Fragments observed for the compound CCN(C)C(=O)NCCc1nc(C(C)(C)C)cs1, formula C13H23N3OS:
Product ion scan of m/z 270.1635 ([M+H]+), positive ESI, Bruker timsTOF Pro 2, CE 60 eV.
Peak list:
m/e,relative abundance,label
99.0263,5,
112.0222,9,C5H6NS+
124.0222,2,C6H6NS+
125.0294,3,C6H7NS+
138.0376,23,C7H8NS+
140.0534,29,C7H10NS+
152.0535,100,C8H10NS+
155.0769,15,C8H13NS+
168.0852,22,C9H14NS+
195.0591,3,C9H11N2OS+
